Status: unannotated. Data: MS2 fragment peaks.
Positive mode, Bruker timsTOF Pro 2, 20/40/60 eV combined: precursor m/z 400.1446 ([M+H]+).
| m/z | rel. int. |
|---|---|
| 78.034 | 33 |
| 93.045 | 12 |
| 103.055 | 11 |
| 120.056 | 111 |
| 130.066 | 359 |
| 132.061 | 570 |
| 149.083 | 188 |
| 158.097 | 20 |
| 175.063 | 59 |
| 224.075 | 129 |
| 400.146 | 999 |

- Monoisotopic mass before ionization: 399.1365
- Name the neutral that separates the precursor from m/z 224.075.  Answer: C8H8N4O
- What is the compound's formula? C19H21N5O3S
- Does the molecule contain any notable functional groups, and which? amide; sulfonamide; benzene ring; pyridine
- Resolved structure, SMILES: CCS(=O)(=O)N1Cc2ccccc2CC1C(=O)NCc1nnc2ccccn12
